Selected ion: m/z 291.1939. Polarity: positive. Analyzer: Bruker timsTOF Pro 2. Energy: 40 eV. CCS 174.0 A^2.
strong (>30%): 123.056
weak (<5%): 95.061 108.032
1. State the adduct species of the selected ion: [M+H]+
2. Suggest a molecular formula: C14H22N6O
3. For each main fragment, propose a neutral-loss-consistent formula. 123.056 C6H7N2O+, 95.061 C5H7N2+
4. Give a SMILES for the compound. C(C)c1c(C(=O)NC(C)c2nc[nH]n2)cnn1C(C)(C)C
